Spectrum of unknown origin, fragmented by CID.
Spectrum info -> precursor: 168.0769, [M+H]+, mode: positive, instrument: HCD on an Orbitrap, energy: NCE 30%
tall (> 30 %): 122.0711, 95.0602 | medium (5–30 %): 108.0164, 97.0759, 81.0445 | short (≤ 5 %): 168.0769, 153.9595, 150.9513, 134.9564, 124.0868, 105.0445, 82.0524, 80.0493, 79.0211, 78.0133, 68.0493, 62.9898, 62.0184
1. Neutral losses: CH2O2 (formic acid (or H2O + CO)) to 122.0711
2. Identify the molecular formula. C7H9N3O2
3. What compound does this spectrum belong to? 6-Methyl-2-(methylamino)pyrimidine-4-carboxylic acid
4. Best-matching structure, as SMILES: CNc1nc(C)cc(C(=O)O)n1
